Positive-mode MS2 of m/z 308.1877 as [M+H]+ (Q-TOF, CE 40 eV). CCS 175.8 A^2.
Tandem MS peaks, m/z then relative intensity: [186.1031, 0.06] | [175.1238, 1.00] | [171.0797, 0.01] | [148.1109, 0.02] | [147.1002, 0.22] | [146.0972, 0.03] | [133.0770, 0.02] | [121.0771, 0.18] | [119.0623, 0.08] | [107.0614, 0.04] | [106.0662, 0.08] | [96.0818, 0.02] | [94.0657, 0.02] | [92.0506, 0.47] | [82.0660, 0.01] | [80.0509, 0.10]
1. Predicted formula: C18H21N5
2. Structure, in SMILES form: CN(c1ccc(C#N)cn1)C1CCN(Cc2ccncc2)CC1
